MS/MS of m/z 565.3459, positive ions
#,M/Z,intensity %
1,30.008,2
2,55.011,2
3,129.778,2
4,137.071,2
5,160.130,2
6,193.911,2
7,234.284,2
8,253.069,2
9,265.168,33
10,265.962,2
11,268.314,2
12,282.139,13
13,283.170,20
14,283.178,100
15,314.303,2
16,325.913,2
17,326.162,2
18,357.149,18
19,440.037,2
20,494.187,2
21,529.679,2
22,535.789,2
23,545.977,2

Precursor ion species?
[2M+H]+
What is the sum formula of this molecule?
C13H22N4O3
Assign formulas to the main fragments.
283.178 C13H23N4O3+
What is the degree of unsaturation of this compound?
5
SMILES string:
CC(C)CC(CNC(=O)Cc1nc(C)n[nH]1)CC(=O)O
Which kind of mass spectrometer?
Bruker timsTOF Pro 2
Energy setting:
stepped 20/40/60 eV
Collision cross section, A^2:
229.7
